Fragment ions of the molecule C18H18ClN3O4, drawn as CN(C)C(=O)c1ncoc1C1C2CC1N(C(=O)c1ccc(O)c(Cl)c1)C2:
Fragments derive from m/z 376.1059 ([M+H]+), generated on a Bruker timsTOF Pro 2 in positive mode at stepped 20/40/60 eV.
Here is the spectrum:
strong (>30%): 154.9907 222.1245
medium (5-30%): 99.0001 110.0244 126.9950 134.0242 155.0822 177.0668 179.0824 376.1060
Collision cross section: 183.0
